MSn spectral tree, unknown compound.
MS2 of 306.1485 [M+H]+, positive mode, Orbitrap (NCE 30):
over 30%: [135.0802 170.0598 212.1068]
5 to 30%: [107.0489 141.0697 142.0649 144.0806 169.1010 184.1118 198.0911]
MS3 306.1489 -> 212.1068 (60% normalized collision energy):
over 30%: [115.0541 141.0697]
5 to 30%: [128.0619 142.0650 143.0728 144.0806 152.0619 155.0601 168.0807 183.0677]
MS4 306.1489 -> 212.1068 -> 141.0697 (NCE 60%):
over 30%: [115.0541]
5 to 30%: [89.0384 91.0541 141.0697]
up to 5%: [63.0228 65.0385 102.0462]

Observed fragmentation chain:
C20H20NO2+ -(C6H6O)-> C14H14NO+
Candidate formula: C20H19NO2. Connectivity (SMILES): N(C(=O)C(CC)Oc1ccccc1)c1cccc2ccccc12.
